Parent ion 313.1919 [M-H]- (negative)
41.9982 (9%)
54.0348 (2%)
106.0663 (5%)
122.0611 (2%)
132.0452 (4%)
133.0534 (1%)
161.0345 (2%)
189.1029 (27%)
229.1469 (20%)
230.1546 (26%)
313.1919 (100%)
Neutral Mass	314.1994
Formula	C19H26N2O2
Fragments	230.1546 C15H20NO-, 229.1469 C15H19NO-, 189.1029 C11H13N2O-, 132.0452 C8H6NO-, 106.0663 C7H8N-, 41.9982 CNO-
Diagnostic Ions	41.9982 = cyanate
Smiles	C(CC1CCCC1)C(=O)Nc1ccc(CC(=O)NC2CC2)cc1
Instrument	Orbitrap ID-X, MSn scans merged into one pseudo-MS2
Collision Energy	NCE 20/40/45/60 merged
